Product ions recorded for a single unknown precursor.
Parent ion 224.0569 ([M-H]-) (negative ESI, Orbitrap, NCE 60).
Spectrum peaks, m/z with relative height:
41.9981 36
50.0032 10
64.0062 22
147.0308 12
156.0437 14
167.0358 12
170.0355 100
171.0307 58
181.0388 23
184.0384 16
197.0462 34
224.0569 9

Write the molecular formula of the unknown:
C11H7N5O
Does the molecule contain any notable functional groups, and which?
nitrile, pyridine, pyrazole, pyrimidine
Putative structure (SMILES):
Cc1nn2c([nH]c(=O)c3cccnc32)c1C#N
Structure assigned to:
KDM4D-IN-1
